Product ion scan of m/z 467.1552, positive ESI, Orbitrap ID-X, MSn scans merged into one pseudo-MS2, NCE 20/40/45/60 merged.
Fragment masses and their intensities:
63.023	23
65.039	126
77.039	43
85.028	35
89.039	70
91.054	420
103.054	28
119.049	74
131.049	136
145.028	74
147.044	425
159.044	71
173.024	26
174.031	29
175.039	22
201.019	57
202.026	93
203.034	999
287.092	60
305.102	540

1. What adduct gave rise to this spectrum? [M+H]+
2. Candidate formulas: C22H26O11 (+0.9 ppm), C15H27Cl2F3N6O3 (+1.2 ppm), C23H22N4O7 (-2.0 ppm), C11H25ClF6N8OS (+3.1 ppm); 166 CHNOPSFCl formulas within 5 ppm
3. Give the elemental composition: C22H26O11
4. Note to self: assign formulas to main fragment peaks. 305.102 C16H17O6+, 203.034 C11H7O4+, 202.026 C11H6O4+, 159.044 C10H7O2+, 65.039 C5H5+
5. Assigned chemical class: Furanocoumarins
6. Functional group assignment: alcohol, glycoside, benzene ring, furan
7. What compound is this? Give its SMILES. CC(C)(OC1OC(CO)C(O)C(O)C1O)C(O)COc1c2ccoc2cc2oc(=O)ccc12
8. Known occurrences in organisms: Prangos pabularia
